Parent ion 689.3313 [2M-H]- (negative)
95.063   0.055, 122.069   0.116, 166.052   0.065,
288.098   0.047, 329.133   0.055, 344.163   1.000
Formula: C18H23N3O4
Fragments: 344.163 C18H22N3O4-; 288.098 C14H14N3O4-; 166.052 C8H8NO3-; 95.063 C5H7N2-
Rdbe: 9
Smiles: CCc1c(C(=O)Nc2ccc(C(=O)O)c(OC)c2)cnn1C(C)(C)C
Name: 4-(1-tert-butyl-5-ethyl-1H-pyrazole-4-amido)-2-methoxybenzoic acid
Instrument: Bruker timsTOF Pro 2
Collision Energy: 20/40/60 eV combined
